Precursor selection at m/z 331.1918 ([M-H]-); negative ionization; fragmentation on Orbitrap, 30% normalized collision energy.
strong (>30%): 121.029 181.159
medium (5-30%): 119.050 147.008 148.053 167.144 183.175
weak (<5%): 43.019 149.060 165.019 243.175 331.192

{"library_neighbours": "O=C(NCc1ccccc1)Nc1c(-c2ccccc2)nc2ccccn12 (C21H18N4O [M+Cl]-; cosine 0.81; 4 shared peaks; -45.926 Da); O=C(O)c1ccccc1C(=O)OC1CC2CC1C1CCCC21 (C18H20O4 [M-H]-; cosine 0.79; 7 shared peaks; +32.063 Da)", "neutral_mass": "332.1988", "formula": "C20H28O4", "name": "2-{[1-(4-butylcyclohexyl)ethoxy]carbonyl}benzoic acid", "smiles": "CCCCC1CCC(C(C)OC(=O)c2ccccc2C(=O)O)CC1"}
